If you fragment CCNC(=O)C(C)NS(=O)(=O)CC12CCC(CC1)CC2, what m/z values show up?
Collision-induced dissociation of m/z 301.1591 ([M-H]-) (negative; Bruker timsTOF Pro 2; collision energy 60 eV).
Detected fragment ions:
[63.9631] 999 = O2S-
[78.9734] 633 = HNO2S-
[98.0614] 73 = C5H8NO-
[99.0551] 36 = C4H7N2O-
[105.9975] 72 = C2H4NO2S-
[115.0877] 400 = C5H11N2O-
[185.0637] 31 = C9H13O2S-
[202.0915] 318 = C9H16NO2S-
Collision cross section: 175.5
